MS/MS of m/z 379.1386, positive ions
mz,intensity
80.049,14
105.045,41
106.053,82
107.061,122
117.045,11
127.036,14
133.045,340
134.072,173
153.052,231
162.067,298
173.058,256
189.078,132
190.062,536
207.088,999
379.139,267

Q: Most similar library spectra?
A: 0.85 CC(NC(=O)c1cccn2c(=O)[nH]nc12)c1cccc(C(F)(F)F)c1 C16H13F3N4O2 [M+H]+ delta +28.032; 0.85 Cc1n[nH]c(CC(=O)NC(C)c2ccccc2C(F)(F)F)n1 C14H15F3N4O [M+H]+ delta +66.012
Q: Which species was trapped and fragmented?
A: [M+H]+
Q: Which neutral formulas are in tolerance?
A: C15H18F4N4O3 (-0.5 ppm), C16H22F3N2O3P (-1.8 ppm), C18H17F3N4O2 (+2.5 ppm), C15H27ClF3O3P (-6.7 ppm); 126 CHNOPSFCl formulas within 10 ppm
Q: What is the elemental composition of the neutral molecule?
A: C18H17F3N4O2
Q: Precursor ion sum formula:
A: C18H18F3N4O2+
Q: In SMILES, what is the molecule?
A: Cc1cc(C(=O)NC(C)c2ccc(C(F)(F)F)cc2)c2c(=O)[nH]n(C)c2n1
Q: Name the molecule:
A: 1,6-dimethyl-3-oxo-N-{1-[4-(trifluoromethyl)phenyl]ethyl}-1H,2H,3H-pyrazolo[3,4-b]pyridine-4-carboxamide
Q: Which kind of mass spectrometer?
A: Bruker timsTOF Pro 2
Q: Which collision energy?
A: stepped 20/40/60 eV
Q: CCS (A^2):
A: 192.7
